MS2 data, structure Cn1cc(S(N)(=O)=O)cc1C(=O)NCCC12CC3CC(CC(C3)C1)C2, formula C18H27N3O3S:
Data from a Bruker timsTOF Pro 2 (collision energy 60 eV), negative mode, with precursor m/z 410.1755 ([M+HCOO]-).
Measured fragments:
strong (>30%): 159.0235 [C5H7N2O2S-]
medium (5-30%): 80.0508 [C5H6N-] 77.9656 [NO2S-]
weak (<5%): 95.0615 [C5H7N2-] 79.9819 [H2NO2S-] 78.9733 [HNO2S-]
CCS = 200.3
